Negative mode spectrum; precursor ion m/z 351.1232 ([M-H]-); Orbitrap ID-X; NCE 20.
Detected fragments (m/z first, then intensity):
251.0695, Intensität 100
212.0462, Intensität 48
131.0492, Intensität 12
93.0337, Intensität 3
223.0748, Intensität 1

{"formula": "C21H20O5", "fragments": "251.0695 C16H11O3-, 212.0462 C13H8O3-, 131.0492 C9H7O-", "rdbe": "12", "smiles": "C#CCOc1ccc(C(=O)c2ccc(OCCCCC(=O)O)cc2)cc1"}
